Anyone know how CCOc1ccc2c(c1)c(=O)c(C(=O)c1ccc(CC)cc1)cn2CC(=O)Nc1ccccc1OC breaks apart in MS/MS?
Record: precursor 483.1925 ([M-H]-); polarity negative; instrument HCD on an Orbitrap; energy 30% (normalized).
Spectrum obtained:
305.1048	45	C19H15NO3-
320.1282	32	C20H18NO3-
334.1441	100	C21H20NO3-
360.1232	4	C22H18NO4-
483.1922	7	C29H27N2O5-
